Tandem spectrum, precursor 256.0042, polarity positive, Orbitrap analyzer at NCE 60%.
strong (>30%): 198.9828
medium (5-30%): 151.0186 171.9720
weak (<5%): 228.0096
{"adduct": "[M+H]+", "neutral_mass": "254.9966", "formula": "C10H7Cl2N3O", "neutral_losses": "CO (carbon monoxide) to 228.0096", "class": "Benzodiazines", "groups": "aniline nitrogen; guanidine; benzene ring; aryl chloride", "smiles": "O=C1CN2Cc3c(ccc(Cl)c3Cl)NC2=N1", "name": "anagrelide"}
